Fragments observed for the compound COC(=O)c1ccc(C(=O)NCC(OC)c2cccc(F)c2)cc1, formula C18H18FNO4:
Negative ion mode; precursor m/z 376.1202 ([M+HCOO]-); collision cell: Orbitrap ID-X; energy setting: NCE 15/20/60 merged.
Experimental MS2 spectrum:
```text
44.9978   100 (CHO2-)
330.1146   89 (C18H17FNO4-)
134.0412   10 (C8H5FN-)
121.0297   9 (C7H5O2-)
41.9982   3 (CNO-)
298.0891   3 (C17H13FNO3-)
```
